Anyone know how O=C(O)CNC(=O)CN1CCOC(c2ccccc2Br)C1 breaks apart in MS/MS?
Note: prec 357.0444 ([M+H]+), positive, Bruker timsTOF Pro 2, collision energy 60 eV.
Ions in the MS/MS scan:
peak_mz   Abundance label
209.9918  0.05      C9H9BrN+
207.9756  0.07      C9H7BrN+
174.0925  0.26      C11H12NO+
170.9636  0.07
156.0813  0.06      C11H10N+
144.0813  0.31      C10H10N+
130.0657  1.00      C9H8N+
116.0625  0.08      C9H8+
115.0541  0.09      C9H7+
104.0624  0.27      C8H8+
103.0545  0.06      C8H7+
102.0462  0.09      C8H6+
72.0448   0.07      C3H6NO+
Ion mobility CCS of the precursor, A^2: 175.3
